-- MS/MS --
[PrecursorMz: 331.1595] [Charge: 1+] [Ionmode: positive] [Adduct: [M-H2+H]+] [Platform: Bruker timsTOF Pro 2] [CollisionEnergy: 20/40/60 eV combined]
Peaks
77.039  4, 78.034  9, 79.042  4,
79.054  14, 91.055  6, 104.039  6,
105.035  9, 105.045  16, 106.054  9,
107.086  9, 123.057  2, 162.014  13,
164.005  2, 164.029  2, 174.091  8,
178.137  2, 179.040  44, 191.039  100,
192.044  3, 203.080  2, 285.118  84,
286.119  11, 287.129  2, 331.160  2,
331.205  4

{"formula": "C17H24N4OS", "smiles": "CCOC(CCNc1nnc(-c2ccccn2)s1)C1CCCC1"}
